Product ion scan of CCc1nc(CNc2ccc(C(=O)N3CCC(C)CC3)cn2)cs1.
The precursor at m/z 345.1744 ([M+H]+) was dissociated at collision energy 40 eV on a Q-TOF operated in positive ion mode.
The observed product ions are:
(70.9951,200); (121.0401,47); (126.0377,1000); (155.0858,37); (246.0695,58)
CCS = 189.6
